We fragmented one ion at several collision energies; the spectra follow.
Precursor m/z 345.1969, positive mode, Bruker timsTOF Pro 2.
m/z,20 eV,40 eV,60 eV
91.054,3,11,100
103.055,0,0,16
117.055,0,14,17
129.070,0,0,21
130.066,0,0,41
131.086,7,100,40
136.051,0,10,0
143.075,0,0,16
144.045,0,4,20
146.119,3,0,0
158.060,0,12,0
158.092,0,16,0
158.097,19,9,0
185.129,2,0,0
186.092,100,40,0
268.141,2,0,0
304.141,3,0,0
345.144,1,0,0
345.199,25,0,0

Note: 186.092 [C12H12NO+] is the top peak at low CE, replaced by 91.054 [C7H7+] once the energy is high.
How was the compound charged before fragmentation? [M+H-CH3OH]+
Product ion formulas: 186.092 C12H12NO+; 158.097 C11H12N+; 158.060 C10H8NO+; 144.045 C9H6NO+; 143.075 C10H9N+; 131.086 C10H11+; 130.066 C9H8N+; 129.070 C10H9+
Best-fit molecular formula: C24H28N2O2
Proposed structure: CCCn1c(C(=O)N2CCCC(CO)(c3ccccc3)C2)cc2ccccc21
Name: [3-phenyl-1-(1-propyl-1H-indole-2-carbonyl)piperidin-3-yl]methanol
